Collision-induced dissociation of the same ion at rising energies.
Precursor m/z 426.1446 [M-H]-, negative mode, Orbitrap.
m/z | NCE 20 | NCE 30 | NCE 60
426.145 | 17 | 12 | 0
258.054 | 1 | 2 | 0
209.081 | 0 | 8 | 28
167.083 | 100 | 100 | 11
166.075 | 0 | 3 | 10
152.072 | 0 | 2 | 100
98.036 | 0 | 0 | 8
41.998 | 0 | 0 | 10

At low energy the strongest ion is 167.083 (C8H11N2O2-), but at high energy 152.072 (C8H10NO2-) outgrows it.
- what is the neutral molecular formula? C20H21F4N3O3
- Any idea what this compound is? 3-({1-[3-fluoro-5-(trifluoromethyl)phenyl]cyclopropyl}methyl)-1-[5-(oxan-4-yl)-1,2-oxazol-3-yl]urea
- Candidate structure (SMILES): O=C(NCC1(c2cc(F)cc(C(F)(F)F)c2)CC1)Nc1cc(C2CCOCC2)on1
